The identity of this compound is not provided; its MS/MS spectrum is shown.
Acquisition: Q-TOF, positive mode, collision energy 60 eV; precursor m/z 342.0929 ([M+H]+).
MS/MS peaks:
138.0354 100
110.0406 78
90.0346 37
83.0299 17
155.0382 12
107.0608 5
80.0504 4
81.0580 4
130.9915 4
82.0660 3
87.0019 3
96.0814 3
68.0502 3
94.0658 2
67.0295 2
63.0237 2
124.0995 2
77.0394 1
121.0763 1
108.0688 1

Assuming [M+H]+, what neutral mass results? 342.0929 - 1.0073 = 341.0856 Da.
Taking C14H16FN3O4S from the 86 candidates at 10 ppm (+3.1 ppm error, RDBE 8).
So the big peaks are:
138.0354 C7H5FNO+, loss of C7H12N2O3S
130.9915 C3H3N2O2S+, loss of C11H14FNO2
110.0406 C6H5FN+, loss of C8H12N2O4S
107.0608 C6H7N2+, loss of C8H10FNO4S
87.0019 C2H3N2S+, loss of C12H14FNO4
Pieces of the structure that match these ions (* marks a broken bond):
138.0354 *Nc1ccc(C(*)=O)cc1F
130.9915 *n1cnc(S(*)(=O)=O)c1
110.0406 *Nc1ccc(*)cc1F
Identified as 3-fluoro-4-[1-(2-methylpropyl)-1H-imidazole-4-sulfonamido]benzoic acid (C14H16FN3O4S); SMILES: CC(C)Cn1cnc(S(=O)(=O)Nc2ccc(C(=O)O)cc2F)c1
